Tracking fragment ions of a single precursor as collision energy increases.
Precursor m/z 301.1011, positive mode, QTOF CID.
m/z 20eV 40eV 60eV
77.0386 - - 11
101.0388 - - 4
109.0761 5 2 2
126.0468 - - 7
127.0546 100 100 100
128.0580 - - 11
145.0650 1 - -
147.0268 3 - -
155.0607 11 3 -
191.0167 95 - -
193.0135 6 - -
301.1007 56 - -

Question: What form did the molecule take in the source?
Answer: [M+H]+
Question: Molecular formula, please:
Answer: C16H16N2O2S
Question: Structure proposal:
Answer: Cc1nn(S(=O)(=O)c2ccc3ccccc3c2)c(C)c1C
Question: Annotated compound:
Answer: 3,4,5-trimethyl-1-(naphthalene-2-sulfonyl)-1H-pyrazole
